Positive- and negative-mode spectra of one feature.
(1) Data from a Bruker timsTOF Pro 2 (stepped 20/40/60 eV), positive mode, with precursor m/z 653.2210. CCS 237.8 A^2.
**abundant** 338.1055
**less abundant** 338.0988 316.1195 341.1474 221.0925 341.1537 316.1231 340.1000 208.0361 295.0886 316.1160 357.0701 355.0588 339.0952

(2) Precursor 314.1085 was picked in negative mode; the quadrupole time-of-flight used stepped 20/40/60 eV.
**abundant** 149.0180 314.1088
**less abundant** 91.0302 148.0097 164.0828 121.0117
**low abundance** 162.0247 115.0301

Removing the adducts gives 315.1159 from 653.2210 as [2M+Na]+, 315.1158 from 314.1085 as [M-H]-.
1. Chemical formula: C15H17N5OS
2. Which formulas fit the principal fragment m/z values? from the [M-H]- precursor, 164.0828 C8H10N3O-; 149.0180 C7H5N2S-; 148.0097 C7H4N2S-; 91.0302 C5H3N2-
3. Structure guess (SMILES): Cc1n[nH]c(C)c1CCNC(=O)c1ccc(-c2cc[nH]n2)s1
